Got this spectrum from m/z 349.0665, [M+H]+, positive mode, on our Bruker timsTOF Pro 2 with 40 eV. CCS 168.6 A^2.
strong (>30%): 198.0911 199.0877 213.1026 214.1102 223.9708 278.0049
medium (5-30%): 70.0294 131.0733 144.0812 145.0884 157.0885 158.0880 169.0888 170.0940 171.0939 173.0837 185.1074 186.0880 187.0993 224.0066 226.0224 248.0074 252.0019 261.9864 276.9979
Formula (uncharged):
C15H17BrN4O
Propose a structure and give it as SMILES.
CCn1nncc1C(=O)N1CCCc2ccc(Br)c(C)c21
